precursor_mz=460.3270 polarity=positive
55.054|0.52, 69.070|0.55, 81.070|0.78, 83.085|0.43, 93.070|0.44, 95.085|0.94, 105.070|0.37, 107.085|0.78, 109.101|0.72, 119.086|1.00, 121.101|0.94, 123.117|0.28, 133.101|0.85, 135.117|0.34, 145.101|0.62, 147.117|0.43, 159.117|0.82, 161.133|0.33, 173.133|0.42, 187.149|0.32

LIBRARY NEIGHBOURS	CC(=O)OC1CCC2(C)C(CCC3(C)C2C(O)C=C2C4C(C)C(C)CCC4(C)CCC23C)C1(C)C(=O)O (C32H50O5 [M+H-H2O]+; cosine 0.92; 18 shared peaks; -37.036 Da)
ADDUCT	[M+NH4]+
FORMULA	C24H42O7
SMILES	CC(CCOC(=O)CCC(=O)O)CCC1(C)C(C)CCC2(C)C1CC(O)C(O)C2(C)O
INSTRUMENT	Orbitrap ID-X
COLLISION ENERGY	60% (normalized)
